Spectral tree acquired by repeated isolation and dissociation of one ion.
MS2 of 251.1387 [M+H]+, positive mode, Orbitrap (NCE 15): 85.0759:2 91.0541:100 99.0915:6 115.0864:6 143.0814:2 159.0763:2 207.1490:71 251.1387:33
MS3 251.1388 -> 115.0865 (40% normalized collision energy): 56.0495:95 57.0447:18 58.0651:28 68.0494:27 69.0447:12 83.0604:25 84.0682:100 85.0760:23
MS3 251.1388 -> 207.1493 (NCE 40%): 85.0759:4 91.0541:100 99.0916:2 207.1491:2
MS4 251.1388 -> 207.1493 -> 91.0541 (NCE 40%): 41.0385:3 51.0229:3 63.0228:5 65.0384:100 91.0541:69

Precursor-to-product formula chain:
C13H19N2O3+ -(C8H8O2)-> C5H11N2O+
C13H19N2O3+ -(CO2)-> C12H19N2O+ -(C5H12N2O)-> C7H7+
Composition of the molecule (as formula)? C13H18N2O3
Deduced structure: O=C(OCc1ccccc1)N1CCNCC1CO
